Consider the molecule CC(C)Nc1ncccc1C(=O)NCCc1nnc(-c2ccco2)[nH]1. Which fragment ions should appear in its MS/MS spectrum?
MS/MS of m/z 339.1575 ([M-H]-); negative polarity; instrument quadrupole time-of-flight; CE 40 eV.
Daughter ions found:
strong (>30%): 120.057 [C6H6N3-] 148.052 [C7H6N3O-] 160.052 [C8H6N3O-] 160.088 [C9H10N3-]
medium (5-30%): 132.057 [C7H6N3-] 177.079 [C8H9N4O-] 178.099 [C9H12N3O-] 203.058 [C9H7N4O2-] 339.157 [C17H19N6O2-]
weak (<5%): 94.029 118.041 [C6H4N3-] 147.044
